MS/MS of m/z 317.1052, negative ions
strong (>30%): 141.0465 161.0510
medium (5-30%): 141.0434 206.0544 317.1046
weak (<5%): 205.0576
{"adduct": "[M-H]-", "neutral_mass": "318.1128", "candidate_formulas": "C15H15FN4O3 (-1.1 ppm), C16H19N2O3P (-2.7 ppm), C10H15F5N4O2 (+3.0 ppm), C9H21Cl2FN6O (-4.1 ppm), C9H22N2O8S (+8.8 ppm); 59 CHNOPSFCl formulas within 10 ppm", "formula": "C15H15FN4O3", "fragments": "161.0510 C9H6FN2-", "smiles": "NC(=O)C1CC(O)CN1C(=O)c1cnn(-c2ccccc2F)c1", "instrument": "Bruker timsTOF Pro 2", "collision_energy": "stepped 20/40/60 eV", "ccs": "173.2"}
